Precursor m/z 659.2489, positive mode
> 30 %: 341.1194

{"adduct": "[2M+Na]+", "formula": "C16H16F2N4O", "instrument": "Bruker timsTOF Pro 2", "collision_energy": "40 eV", "ccs": "259.2"}
